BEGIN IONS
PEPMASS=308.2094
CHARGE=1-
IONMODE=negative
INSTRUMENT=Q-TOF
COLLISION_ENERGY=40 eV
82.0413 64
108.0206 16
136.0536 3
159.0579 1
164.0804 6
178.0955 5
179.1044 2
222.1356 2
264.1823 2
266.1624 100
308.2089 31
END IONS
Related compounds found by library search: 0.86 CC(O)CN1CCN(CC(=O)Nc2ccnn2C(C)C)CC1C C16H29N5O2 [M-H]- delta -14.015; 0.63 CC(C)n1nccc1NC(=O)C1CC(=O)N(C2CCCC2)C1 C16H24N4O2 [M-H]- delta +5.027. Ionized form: [M-H]-. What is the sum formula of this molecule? C15H27N5O2. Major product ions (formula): 266.1624 C12H20N5O2-, 108.0206 C4H2N3O-, 82.0413 C3H4N3-. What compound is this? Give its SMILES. CC(C(=O)Nc1ccnn1C(C)C)N1CCN(CCO)CC1.
